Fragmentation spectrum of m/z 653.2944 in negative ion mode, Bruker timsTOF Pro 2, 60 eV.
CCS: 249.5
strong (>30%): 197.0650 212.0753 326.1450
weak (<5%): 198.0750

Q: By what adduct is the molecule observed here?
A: [2M-H]-
Q: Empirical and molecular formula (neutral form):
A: C16H25NO4S
Q: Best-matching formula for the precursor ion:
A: C32H49N2O8S2-
Q: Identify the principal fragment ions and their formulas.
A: 212.0753 C10H14NO2S-; 197.0650 C10H13O2S-
Q: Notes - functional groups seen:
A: carboxylic acid; sulfonamide; benzene ring
Q: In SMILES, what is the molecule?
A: CC(C)CC(NS(=O)(=O)c1ccc(C(C)(C)C)cc1)C(=O)O
